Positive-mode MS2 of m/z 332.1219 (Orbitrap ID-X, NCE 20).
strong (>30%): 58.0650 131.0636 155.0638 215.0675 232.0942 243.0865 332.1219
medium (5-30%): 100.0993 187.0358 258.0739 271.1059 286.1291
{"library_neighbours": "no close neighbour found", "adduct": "[M+H]+", "formula": "C12H21N5O2S2", "precursor_ion": "C12H22N5O2S2+", "diagnostic_ions": "58.0650 = dimethyliminium", "class": "Organoheterocyclic compounds > Azoles > Thiazoles", "groups": "tertiary amine, nitro, thioether, thiazole", "name": "Axid Ar", "smiles": "CNC(=C[N+](=O)[O-])NCCSCc1csc(CN(C)C)n1"}
